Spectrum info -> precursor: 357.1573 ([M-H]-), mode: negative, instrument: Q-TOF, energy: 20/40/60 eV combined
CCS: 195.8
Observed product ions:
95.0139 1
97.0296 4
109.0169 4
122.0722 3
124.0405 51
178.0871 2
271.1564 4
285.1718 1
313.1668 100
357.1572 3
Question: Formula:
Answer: C18H22N4O4
Question: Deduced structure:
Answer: N1(c2cc(C)nc(C)n2)CCC(N(C)C(=O)c2ccc(C(=O)O)o2)CC1
